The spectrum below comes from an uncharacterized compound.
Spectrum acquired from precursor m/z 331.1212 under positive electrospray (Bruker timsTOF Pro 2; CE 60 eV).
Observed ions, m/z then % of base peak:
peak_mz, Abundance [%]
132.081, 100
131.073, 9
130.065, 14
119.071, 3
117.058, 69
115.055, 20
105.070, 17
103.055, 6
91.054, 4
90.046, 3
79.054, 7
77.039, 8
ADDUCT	[M+H]+
PRECURSOR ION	C18H20ClN2O2+
DIAGNOSTIC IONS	91.054 = benzyl/tropylium; 77.039 = phenyl
FORMULA	C18H19ClN2O2
SMILES	c12ccccc1N(CC(=O)Nc1cc(C)c(Cl)cc1OC)CC2
NAME	N-(4-chloro-2-methoxy-5-methylphenyl)-2-(2,3-dihydro-1H-indol-1-yl)acetamide
